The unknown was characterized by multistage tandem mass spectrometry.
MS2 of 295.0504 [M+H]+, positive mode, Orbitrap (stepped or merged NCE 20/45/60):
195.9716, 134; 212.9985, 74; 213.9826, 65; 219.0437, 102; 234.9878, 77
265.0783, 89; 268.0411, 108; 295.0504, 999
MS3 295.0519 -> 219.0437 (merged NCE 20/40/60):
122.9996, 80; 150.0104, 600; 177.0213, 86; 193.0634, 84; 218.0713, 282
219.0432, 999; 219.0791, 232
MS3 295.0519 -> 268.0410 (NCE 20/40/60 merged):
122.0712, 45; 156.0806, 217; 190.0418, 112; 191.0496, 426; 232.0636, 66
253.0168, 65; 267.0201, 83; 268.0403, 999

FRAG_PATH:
C13H13Cl2N4+ -(C3H5Cl)-> C10H8ClN4+
C13H13Cl2N4+ -(CHN)-> C12H12Cl2N3+
- Give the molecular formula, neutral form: C13H12Cl2N4
- Tentative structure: Nc1nc(NC2CC2)cc(-c2cccc(Cl)c2Cl)n1
